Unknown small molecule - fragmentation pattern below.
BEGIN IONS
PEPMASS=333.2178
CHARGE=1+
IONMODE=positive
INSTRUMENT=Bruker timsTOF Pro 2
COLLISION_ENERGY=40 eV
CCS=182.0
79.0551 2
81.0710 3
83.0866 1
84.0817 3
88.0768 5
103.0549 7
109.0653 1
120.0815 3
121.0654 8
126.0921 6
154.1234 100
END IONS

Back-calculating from [M+H]+, 333.2178 - 1.0073 yields a neutral mass of 332.2105 Da.
Formula: C19H28N2O3, +1.6 ppm, RDBE 7 (one of 18 candidates at 10 ppm).
Here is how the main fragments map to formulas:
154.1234 C9H16NO+, loss of C10H13NO2
126.0921 C7H12NO+, loss of C12H17NO2
121.0654 C8H9O+, loss of C11H20N2O2
120.0815 C8H10N+, loss of C11H19NO3
103.0549 C8H7+, loss of C11H22N2O3
88.0768 C4H10NO+, loss of C15H19NO2
84.0817 C5H10N+, loss of C14H19NO3
Substructures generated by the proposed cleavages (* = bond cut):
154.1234 *C1(N2CCOCC2)CCCC1
126.0921 *NC(=O)CC1(*)CCCC1
121.0654 *C(CO)c1ccccc1
120.0815 *CC(N*)c1ccccc1
Solution: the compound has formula C19H28N2O3 and SMILES c1(C(CO)NC(=O)CC2(N3CCOCC3)CCCC2)ccccc1.
